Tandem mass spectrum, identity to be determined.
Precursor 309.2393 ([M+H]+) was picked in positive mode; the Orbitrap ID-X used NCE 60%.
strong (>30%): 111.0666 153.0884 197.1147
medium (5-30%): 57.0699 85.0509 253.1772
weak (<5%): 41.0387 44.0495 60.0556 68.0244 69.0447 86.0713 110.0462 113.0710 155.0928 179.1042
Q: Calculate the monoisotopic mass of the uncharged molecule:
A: 308.2325
Q: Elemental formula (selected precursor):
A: C15H29N6O+
Q: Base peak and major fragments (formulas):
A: 253.1772 C11H21N6O+; 197.1147 C7H13N6O+; 57.0699 C4H9+
Q: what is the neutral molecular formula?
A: C15H28N6O
Q: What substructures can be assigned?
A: aniline nitrogen; morpholine
Q: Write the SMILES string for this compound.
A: CCC(C)Nc1nc(NC(C)(C)C)nc(N2CCOCC2)n1
Q: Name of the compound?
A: N~2~-(sec-butyl)-N~4~-(tert-butyl)-6-(4-morpholinyl)-1,3,5-triazine-2,4-diamine
